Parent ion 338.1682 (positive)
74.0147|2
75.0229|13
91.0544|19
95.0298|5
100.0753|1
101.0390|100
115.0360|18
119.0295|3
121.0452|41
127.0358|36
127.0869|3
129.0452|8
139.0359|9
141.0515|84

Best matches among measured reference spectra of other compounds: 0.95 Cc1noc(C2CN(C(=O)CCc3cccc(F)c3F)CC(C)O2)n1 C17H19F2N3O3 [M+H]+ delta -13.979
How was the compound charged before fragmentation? [M+H]+
Formula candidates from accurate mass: C20H23N3S (-1.0 ppm), C17H21F2N3O2 (+2.2 ppm), C22H24ClN (+3.5 ppm), C11H24ClN7O3 (-5.9 ppm), C16H23N3O5 (-8.4 ppm); 36 CHNOPSFCl formulas within 10 ppm
Elemental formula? C17H21F2N3O2
Key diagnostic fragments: 91.0544 = benzyl/tropylium
Calc. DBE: 8
Groups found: amide, benzene ring, aryl fluoride
Give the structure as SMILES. CC(NC(=O)CCc1cccc(F)c1F)c1nc(C(C)(C)C)no1
Instrument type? Bruker timsTOF Pro 2
CE: 60 eV
Collision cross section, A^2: 171.3
